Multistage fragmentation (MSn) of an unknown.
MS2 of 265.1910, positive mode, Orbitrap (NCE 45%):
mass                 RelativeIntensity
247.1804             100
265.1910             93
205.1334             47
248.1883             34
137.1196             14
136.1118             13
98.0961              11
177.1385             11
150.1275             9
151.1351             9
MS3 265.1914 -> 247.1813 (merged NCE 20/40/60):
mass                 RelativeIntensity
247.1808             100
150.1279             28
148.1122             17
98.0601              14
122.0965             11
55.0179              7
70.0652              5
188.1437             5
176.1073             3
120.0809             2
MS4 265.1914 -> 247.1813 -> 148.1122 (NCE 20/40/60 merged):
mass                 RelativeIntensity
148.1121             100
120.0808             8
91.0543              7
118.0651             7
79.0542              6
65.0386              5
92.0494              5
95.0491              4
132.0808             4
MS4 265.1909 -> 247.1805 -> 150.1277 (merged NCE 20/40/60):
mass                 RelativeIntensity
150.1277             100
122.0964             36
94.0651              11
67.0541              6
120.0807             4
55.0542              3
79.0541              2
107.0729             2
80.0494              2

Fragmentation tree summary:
C15H25N2O2+ -(H2O)-> C15H23N2O+ -(C5H9NO)-> C10H14N+
C15H25N2O2+ -(H2O)-> C15H23N2O+ -(C5H7NO)-> C10H16N+
adduct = [M+H]+
formula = C15H24N2O2
class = Lupin alkaloids / Matrine alkaloids
name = Oxysophoridine
smiles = O=C1CCCC2C3CCC[N+]4([O-])CCCC(CN12)C34
main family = Fabaceae
